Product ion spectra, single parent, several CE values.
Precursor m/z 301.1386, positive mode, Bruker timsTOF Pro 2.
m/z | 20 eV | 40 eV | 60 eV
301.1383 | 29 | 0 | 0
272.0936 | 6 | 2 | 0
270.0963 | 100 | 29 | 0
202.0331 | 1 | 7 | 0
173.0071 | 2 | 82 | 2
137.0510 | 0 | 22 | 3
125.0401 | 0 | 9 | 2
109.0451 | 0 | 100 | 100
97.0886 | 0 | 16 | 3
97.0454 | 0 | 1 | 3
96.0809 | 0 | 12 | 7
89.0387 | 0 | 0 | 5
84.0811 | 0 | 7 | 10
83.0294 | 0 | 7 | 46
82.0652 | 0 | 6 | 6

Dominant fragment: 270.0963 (C13H17FNO2S+) at low energy, 109.0451 (C7H6F+) at high energy.
Question: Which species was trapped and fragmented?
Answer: [M+H]+
Question: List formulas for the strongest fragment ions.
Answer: 270.0963 C13H17FNO2S+; 173.0071 C7H6FO2S+; 109.0451 C7H6F+; 97.0886 C6H11N+; 96.0809 C6H10N+
Question: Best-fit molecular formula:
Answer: C14H21FN2O2S
Question: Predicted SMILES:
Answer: CNCC1CCN(S(=O)(=O)c2cc(C)ccc2F)CC1
